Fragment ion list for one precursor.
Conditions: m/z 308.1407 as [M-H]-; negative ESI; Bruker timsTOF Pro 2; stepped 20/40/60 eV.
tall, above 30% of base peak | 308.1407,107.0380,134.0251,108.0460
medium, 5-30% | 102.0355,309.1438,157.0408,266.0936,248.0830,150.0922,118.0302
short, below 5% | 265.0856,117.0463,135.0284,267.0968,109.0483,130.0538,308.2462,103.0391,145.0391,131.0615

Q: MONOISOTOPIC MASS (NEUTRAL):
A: 309.1477
Q: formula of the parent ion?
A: C18H18N3O2-
Q: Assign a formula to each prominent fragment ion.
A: 266.0936 C15H12N3O2-; 248.0830 C15H10N3O-; 157.0408 C9H5N2O-; 150.0922 C9H12NO-; 134.0251 C7H4NO2-; 108.0460 C6H6NO-; 107.0380 C6H5NO-; 102.0355 C7H4N-
Q: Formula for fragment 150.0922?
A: C9H12NO-
Q: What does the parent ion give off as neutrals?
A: C3H6 (propene) to 266.0936
Q: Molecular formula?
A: C18H19N3O2
Q: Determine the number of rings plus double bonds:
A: 11
Q: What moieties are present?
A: amide; aniline nitrogen; nitrile; benzene ring
Q: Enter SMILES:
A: CCCOc1ccccc1NC(=O)CNc1ccc(C#N)cc1
